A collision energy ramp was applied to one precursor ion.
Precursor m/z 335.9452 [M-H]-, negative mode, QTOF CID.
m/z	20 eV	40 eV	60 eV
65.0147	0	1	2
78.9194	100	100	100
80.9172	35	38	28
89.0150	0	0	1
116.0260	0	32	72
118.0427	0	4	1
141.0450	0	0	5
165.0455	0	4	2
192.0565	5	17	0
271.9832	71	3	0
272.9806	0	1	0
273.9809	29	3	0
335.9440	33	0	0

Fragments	116.0260 C6H2N3-, 78.9194 Br-
Formula	C12H8BrN3O2S
Smiles	N#Cc1cccnc1NS(=O)(=O)c1ccccc1Br
